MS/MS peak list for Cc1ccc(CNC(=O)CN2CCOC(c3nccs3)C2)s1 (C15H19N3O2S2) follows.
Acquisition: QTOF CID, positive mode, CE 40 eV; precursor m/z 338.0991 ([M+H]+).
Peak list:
m/z        Intensity  assignment
--------------------------------
77.0381    3
78.0461    2
98.0606    2          C5H8NO+
111.0266   100        C6H7S+
112.0257   12
113.0223   5
129.0660   2          C5H9N2O2+
183.0592   10         C8H11N2OS+
CCS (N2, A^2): 179.7
